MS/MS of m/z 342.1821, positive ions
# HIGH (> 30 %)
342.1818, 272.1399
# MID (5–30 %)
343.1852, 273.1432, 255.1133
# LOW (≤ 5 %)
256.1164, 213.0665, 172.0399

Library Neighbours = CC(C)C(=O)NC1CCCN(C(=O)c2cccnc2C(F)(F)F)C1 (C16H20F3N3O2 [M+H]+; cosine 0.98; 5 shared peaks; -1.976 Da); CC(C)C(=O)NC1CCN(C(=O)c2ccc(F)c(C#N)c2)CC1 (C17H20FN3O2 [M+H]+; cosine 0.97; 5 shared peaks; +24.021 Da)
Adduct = [M+H]+
Formula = C19H23N3O3
Fragments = 272.1399 C15H18N3O2+; 255.1133 C15H15N2O2+
Smiles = CC(C)C(=O)NC1CCCN(C(=O)c2cc(O)nc3ccccc23)C1
Instrument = Bruker timsTOF Pro 2
Collision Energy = 20 eV
Ccs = 178.7
